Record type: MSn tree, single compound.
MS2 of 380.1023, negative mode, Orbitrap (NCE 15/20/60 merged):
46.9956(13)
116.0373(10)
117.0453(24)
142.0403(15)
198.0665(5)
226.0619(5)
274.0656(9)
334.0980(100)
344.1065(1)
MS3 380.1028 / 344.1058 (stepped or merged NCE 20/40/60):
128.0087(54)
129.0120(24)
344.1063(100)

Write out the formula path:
C15H18N5O5S-, minus C3 gives C12H18N5O5S-
Adduct	[M+HCOO]-
Formula	C14H17N5O3S
Smiles	COC(=O)C(CCSC)NC(=O)c1ccc(-n2cnnn2)cc1
